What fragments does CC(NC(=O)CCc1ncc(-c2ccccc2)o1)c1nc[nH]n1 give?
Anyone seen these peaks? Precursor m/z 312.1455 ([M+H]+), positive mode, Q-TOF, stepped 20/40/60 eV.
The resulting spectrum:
77.0386 6 C6H5+
91.0540 2
96.0557 12 C4H6N3+
103.0544 88
105.0337 8
113.0825 3 C4H9N4+
115.0541 3
117.0702 7
158.0608 57 C10H8NO+
172.0762 4 C11H10NO+
199.0869 10 C12H11N2O+
200.0712 100 C12H10NO2+
312.1461 22 C16H18N5O2+
Ion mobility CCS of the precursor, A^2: 179.6
